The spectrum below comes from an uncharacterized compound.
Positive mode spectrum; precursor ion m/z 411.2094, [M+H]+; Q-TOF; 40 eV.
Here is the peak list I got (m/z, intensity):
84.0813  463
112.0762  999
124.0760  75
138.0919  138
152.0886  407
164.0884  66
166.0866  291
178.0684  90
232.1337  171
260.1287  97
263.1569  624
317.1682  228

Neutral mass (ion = [M+H]+): 411.2094 - 1.0073 = 410.2021 Da.
93 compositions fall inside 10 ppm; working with C21H28F2N2O4 (+1.0 ppm; RDBE 8).
Observed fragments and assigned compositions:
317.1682 C15H23F2N2O3+, loss of C6H6O
263.1569 C12H21F2N2O2+, loss of C9H8O2
232.1337 C14H18NO2+, loss of C7H11F2NO2
166.0866 C9H12NO2+, loss of C12H17F2NO2
152.0886 C6H12F2NO+, loss of C15H17NO3
112.0762 C6H10NO+, loss of C15H19F2NO3
84.0813 C5H10N+, loss of C16H19F2NO4; tetrahydropyridinium (piperidine type)
These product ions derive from C1CC(C(=O)N2CCC(O)(C(F)F)CC2)CN(C(=O)CCOc2ccccc2)C1, molecular formula C21H28F2N2O4.
Chiral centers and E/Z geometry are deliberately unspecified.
